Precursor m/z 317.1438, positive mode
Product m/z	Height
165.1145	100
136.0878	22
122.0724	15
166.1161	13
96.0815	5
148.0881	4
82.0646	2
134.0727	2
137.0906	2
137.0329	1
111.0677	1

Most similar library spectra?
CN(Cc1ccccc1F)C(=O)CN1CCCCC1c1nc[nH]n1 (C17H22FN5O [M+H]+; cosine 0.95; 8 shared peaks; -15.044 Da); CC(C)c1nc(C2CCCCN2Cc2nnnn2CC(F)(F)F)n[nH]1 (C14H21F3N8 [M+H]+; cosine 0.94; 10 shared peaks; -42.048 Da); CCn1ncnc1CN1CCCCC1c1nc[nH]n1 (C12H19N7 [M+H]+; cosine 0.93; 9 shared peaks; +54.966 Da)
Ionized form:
[M+H]+
Possible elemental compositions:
C11H23F2N2O4P (+0.5 ppm), C11H15F3N8 (-2.1 ppm), C10H19F3N4O4 (+2.2 ppm), C9H25N4O4PS (+9.8 ppm); 43 CHNOPSFCl formulas within 10 ppm
What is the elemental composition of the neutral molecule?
C11H15F3N8
Give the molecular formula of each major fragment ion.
165.1145 C8H13N4+; 148.0881 C8H10N3+; 136.0878 C7H10N3+; 122.0724 C6H8N3+; 96.0815 C6H10N+
Report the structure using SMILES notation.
FC(F)(F)Cn1nnnc1CN1CCCCC1c1nc[nH]n1
Instrument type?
Bruker timsTOF Pro 2
Collision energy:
40 eV
Collision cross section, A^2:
165.2
